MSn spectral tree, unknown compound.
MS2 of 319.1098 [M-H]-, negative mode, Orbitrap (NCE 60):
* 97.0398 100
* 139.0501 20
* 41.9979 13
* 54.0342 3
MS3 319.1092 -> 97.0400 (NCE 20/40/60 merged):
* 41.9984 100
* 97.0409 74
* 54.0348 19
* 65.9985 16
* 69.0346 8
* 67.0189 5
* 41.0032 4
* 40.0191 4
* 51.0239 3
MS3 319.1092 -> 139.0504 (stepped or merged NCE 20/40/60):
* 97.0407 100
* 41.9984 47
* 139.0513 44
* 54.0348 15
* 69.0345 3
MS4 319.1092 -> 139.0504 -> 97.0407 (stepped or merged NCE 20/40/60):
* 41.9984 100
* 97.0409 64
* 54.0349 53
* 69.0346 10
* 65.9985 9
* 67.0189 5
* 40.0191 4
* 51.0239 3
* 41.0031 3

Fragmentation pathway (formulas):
C16H16FN2O4- -(C12H11FO3)-> C4H5N2O-
C16H16FN2O4- -(C10H9FO2)-> C6H7N2O2- -(C2H2O)-> C4H5N2O-
Best-fit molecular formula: C16H17FN2O4. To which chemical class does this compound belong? Benzene and substituted derivatives / Halobenzenes. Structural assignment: COC(=O)C1C(c2cccc(F)c2)c2c([nH][nH]c2=O)CC1(C)O.
